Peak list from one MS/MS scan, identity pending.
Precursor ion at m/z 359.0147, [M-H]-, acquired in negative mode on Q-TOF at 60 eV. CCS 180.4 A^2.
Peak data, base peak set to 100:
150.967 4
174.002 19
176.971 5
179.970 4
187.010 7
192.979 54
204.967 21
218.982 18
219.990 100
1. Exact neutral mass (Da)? 360.0214
2. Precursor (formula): C14H10F3N2O2S2-
3. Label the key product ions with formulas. 219.990 C10H6NOS2-, 204.967 C9H3NOS2-, 176.971 C8H3NS2-
4. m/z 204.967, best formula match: C9H3NOS2-
5. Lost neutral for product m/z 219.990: C4H4F3NO
6. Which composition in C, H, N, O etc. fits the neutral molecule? C14H11F3N2O2S2
7. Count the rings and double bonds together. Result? 9
8. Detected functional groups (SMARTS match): amide, benzene ring, thiophene, thiazole, trifluoromethyl
9. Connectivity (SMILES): Cc1nc2c(cc(OCC(=O)NCC(F)(F)F)c3ccsc32)s1
